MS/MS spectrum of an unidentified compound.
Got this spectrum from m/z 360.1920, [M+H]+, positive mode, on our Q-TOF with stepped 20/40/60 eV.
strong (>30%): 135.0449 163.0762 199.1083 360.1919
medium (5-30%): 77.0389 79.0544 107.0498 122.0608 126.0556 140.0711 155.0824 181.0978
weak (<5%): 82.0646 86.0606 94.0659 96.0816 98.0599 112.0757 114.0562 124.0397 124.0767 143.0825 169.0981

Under [M+H]+, neutral M equals 360.1920 - 1.0073 = 359.1847 Da.
Of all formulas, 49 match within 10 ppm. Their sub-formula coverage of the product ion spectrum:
C19H25N3O4 +0.6 ppm, 100%
C12H25N9O2S -1.3 ppm, 100%
C16H26FN3O5 -2.6 ppm, 100%
Coverage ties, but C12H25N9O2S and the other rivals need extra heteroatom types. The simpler C19H25N3O4 is right (+0.6 ppm; RDBE 9).
Formulas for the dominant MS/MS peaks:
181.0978 C9H13N2O2+, loss of C10H13NO2
163.0762 C10H11O2+, loss of C9H15N3O2
140.0711 C7H10NO2+, loss of C12H16N2O2
135.0449 C8H7O2+, loss of C11H19N3O2
126.0556 C6H8NO2+, loss of C13H18N2O2
122.0608 C7H8NO+, loss of C12H18N2O3
107.0498 C7H7O+, loss of C12H19N3O3
79.0544 C6H7+, loss of C13H19N3O4
77.0389 C6H5+, loss of C13H21N3O4; phenyl
Annotation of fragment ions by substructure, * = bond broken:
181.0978 *CC(C*)N1CC(C(=O)NC)CC1=O
163.0762 *C(=O)c1ccc(OCC)c(C)c1
135.0449 *Oc1ccc(C(*)=O)cc1C
126.0556 *CC(CC(*)=O)C(=O)NC
Identified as CCOc1ccc(C(=O)N2CC(N3CC(C(=O)NC)CC3=O)C2)cc1C (molecular formula C19H25N3O4).
